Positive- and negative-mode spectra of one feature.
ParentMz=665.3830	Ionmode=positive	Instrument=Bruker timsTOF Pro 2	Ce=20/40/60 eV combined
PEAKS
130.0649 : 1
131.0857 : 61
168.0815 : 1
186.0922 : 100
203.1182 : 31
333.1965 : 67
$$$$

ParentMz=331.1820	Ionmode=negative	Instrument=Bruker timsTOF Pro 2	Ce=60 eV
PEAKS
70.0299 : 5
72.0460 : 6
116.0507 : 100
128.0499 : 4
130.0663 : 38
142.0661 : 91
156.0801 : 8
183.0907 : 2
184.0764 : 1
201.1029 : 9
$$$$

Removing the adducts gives 332.1879 from 665.3830 as [2M+H]+; 332.1893 from 331.1820 as [M-H]-.
FORMULA: C22H24N2O
FRAGMENTS: from the [2M+H]+ precursor, 333.1965 C22H25N2O+; 203.1182 C12H15N2O+; 186.0922 C12H12NO+; 131.0857 C10H11+
SMILES: O=C(CCCc1c[nH]c2ccccc12)NC1CCCc2ccccc21
